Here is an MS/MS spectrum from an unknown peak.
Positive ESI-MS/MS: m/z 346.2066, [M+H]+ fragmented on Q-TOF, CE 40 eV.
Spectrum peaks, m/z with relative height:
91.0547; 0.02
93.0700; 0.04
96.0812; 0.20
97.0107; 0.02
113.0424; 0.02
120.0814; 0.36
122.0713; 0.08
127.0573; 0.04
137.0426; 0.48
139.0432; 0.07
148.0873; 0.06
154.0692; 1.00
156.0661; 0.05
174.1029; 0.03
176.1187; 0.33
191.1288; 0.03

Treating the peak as [M+H]+ leaves a neutral of 346.2066 - 1.0073 = 345.1993 Da.
24 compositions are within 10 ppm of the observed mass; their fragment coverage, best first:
C15H25F2N5O2 +4.9 ppm, 99%
C18H27N5S +1.8 ppm, 98%
C15H28FN5OS -1.6 ppm, 97%
C17H31NO4S +5.6 ppm, 96%
Fragment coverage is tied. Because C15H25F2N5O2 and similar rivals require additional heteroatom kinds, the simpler C18H27N5S is chosen (+1.8 ppm; RDBE 8).
Formulas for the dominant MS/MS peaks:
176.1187 C10H14N3+, loss of C8H14N2S
154.0692 C8H12NS+, loss of C10H16N4
137.0426 C8H9S+, loss of C10H19N5
122.0713 C6H8N3+, loss of C12H20N2S
96.0812 C6H10N+, loss of C12H18N4S
ID: Cc1ccc(N2CCCC(NCc3cnc(C(C)(C)C)s3)C2)nn1  FORMULA: C18H27N5S
